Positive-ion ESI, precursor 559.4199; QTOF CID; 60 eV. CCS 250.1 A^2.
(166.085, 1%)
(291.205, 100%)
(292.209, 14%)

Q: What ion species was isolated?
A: [2M+Na]+
Q: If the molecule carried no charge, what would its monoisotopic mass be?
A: 268.2151
Q: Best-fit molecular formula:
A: C15H28N2O2
Q: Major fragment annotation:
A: 291.205 C15H28N2NaO2+
Q: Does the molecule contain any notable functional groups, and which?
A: methoxy, urea, pyrrolidine
Q: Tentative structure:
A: COCC(NC(=O)N1CC2CCCCC2C1)C(C)C
Q: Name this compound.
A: N-(1-methoxy-3-methylbutan-2-yl)-octahydro-1H-isoindole-2-carboxamide
